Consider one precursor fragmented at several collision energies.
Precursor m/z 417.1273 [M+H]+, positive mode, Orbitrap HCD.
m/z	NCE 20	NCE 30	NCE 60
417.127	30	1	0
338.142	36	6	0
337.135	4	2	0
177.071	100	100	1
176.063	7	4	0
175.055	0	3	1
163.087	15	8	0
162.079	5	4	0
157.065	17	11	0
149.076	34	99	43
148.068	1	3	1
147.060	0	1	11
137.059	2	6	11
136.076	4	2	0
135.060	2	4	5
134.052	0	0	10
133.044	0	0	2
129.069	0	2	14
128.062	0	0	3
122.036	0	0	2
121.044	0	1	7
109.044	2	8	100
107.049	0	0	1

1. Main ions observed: 338.142 C20H19FN2O2+; 163.087 C9H11N2O+; 149.076 C10H10F+; 147.060 C10H8F+; 129.069 C10H9+; 109.044 C7H6F+
2. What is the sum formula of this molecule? C21H21FN2O4S
3. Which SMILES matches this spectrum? COc1cc(Cc2noc(C3(Cc4ccccc4F)CC3)n2)ccc1S(C)(=O)=O
